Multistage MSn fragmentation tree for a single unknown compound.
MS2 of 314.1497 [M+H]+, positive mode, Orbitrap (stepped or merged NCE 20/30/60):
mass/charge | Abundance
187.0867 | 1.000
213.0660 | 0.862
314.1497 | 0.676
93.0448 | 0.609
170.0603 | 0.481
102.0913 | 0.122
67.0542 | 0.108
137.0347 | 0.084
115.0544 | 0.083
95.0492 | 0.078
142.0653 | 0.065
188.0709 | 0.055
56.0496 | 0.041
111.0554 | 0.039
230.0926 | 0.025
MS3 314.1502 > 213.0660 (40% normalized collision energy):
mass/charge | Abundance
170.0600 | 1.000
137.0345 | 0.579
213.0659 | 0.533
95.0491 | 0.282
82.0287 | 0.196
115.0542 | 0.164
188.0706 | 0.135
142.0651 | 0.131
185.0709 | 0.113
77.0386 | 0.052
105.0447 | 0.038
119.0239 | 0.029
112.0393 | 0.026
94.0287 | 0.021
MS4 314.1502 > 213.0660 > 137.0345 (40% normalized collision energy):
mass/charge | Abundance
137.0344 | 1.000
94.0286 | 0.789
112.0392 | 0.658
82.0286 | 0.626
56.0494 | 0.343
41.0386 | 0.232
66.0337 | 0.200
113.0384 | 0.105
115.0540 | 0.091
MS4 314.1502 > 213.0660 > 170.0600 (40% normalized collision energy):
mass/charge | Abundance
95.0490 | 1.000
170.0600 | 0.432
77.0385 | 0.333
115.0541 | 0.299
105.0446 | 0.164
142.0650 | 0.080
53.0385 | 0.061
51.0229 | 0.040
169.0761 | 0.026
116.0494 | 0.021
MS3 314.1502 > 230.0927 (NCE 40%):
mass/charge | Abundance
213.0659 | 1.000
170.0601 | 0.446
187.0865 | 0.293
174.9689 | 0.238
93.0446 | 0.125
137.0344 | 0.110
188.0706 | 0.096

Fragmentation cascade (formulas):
C17H20N3O3+ -(C5H11NO)-> C12H9N2O2+ -(C6H4)-> C6H5N2O2+
C17H20N3O3+ -(C5H11NO)-> C12H9N2O2+ -(CHNO)-> C11H8NO+
C17H20N3O3+ -(C5H8O)-> C12H12N3O2+
Question: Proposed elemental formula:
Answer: C17H19N3O3
Question: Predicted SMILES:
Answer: O=C(NCC1CC(O)C1)Nc1cccc(Oc2ccccc2)n1
